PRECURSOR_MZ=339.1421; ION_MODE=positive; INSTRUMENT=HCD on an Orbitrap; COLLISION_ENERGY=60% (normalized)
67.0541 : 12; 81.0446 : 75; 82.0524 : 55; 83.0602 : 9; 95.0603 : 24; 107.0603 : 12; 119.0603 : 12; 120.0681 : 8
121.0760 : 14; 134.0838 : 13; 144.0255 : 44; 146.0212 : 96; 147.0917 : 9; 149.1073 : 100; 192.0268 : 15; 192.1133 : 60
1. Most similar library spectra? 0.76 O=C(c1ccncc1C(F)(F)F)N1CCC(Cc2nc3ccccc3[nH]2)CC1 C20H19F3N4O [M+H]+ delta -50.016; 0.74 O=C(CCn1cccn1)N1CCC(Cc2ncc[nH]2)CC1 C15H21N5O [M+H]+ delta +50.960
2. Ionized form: [M+H]+
3. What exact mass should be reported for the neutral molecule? 338.1354
4. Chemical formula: C16H17F3N4O
5. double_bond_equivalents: 9
6. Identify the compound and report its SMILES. C1CC(Cc2ncc[nH]2)CCN1C(=O)c1ncccc1C(F)(F)F
